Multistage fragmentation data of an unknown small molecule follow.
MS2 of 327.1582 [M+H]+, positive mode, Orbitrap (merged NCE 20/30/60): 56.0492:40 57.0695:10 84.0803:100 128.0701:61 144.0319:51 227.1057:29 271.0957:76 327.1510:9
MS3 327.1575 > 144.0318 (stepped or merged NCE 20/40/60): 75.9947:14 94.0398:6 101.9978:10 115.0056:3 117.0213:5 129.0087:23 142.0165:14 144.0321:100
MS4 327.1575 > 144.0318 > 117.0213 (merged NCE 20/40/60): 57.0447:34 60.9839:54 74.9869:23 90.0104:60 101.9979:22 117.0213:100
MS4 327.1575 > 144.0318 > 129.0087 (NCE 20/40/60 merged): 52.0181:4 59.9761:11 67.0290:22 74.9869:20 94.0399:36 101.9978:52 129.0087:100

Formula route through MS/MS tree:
C15H24ClN4O2+ -(C10H17NO2)-> C5H7ClN3+ -(CHN)-> C4H6ClN2+
C15H24ClN4O2+ -(C10H17NO2)-> C5H7ClN3+ -(CH3)-> C4H4ClN3+
Molecular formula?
C15H23ClN4O2
Top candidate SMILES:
CN(c1ncc(Cl)cn1)C1CCN(C(=O)OC(C)(C)C)CC1
